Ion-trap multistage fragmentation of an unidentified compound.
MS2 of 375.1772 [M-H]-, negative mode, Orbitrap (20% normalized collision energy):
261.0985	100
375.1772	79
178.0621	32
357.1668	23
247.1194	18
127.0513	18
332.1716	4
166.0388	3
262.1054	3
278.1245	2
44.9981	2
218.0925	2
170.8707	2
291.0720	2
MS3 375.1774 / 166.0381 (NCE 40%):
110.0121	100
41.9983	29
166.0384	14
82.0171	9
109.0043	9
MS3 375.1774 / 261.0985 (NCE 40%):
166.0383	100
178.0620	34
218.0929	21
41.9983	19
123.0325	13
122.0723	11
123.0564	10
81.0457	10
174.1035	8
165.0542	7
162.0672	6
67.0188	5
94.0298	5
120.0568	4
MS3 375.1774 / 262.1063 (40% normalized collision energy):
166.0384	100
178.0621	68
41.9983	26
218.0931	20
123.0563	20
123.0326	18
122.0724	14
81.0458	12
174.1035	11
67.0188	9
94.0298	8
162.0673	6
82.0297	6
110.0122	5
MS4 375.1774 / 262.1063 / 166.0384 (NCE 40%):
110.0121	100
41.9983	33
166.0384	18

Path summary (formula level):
C17H23N6O4-, minus C5H10N2O gives C12H13N4O3-
C17H23N6O4-, minus C5H9N2O gives C12H14N4O3-, minus C5H8N2 gives C7H6N2O3-
Chemical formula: C17H24N6O4. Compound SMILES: Cn1cncc1CC(NC(=O)C1CCC(=O)N1)C(=O)N1CCCC1C(N)=O.
